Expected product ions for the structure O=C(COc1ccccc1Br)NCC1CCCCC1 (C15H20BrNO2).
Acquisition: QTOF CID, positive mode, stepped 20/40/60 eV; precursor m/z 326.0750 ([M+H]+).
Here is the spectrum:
moderate (5–30 %)	229.982 [C8H9BrNO2+],184.960 [C7H6BrO+],78.047 [C6H6+]
intense (> 30 %)	326.076 [C15H21BrNO2+],154.123 [C9H16NO+]
CCS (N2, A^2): 171.1
